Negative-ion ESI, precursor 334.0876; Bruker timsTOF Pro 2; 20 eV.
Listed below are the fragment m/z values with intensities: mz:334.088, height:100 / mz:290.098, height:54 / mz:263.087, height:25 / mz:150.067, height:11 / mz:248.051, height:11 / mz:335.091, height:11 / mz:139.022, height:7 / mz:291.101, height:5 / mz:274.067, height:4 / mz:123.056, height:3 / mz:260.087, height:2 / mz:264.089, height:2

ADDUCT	[M-H]-
NEUTRAL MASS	335.0940
FORMULA	C15H17N3O4S
RDBE	9
SMILES	CC(C)(C(=O)O)n1cc(NC(=O)c2cc3c(s2)CCOC3)cn1
